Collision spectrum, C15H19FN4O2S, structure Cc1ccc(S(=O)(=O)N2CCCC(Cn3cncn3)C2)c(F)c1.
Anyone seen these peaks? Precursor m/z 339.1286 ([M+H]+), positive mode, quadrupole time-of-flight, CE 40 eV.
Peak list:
ms2 = {82.065: (3, "C5H8N+"), 96.081: (8, "C6H10N+"), 109.045: (19, "C7H6F+"), 125.040: 18, 137.051: 8, 157.012: (2, "C7H6FOS+"), 173.007: (100, "C7H6FO2S+"), 216.050: (23, "C9H11FNO2S+"), 270.097: (9, "C13H17FNO2S+")}
Collision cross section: 174.0
